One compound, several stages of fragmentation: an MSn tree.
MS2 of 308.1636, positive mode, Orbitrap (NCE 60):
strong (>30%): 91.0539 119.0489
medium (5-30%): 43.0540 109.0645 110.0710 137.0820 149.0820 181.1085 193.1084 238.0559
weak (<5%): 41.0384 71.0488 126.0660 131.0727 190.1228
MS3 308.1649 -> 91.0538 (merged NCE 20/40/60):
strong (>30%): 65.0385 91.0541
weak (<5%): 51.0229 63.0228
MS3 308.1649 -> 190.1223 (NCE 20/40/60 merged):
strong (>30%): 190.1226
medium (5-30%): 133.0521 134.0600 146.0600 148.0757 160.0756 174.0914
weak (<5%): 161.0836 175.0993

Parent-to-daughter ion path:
C20H22NO2+ -(C13H15NO2)-> C7H7+
C20H22NO2+ -(C8H6O)-> C12H16NO+
adduct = [M+H]+
formula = C20H21NO2
smiles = CC1(C)C=C(C)c2cc(OC(=O)c3cccc(C)c3)ccc2N1
